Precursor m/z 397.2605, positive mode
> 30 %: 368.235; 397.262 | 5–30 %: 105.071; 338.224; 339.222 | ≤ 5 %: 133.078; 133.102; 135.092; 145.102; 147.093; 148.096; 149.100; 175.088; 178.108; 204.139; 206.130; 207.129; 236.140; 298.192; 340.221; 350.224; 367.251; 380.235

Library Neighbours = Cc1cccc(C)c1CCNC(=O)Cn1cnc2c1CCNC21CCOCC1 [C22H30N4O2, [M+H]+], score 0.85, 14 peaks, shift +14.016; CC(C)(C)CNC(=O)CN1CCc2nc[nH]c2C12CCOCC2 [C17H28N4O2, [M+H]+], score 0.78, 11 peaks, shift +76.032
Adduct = [M+H]+
Formula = C23H32N4O2
Fragments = 368.235 C22H30N3O2+; 350.224 C22H28N3O+; 339.222 C20H27N4O+; 338.224 C21H28N3O+; 206.130 C11H16N3O+; 145.102 C11H13+; 133.102 C10H13+; 105.071 C8H9+
Smiles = c1ccc(CC(C)N(C)C(=O)Cn2cnc3c2CCNC32CCOCC2)c(C)c1
Instrument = Bruker timsTOF Pro 2
Collision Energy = 20/40/60 eV combined
Ccs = 198.4
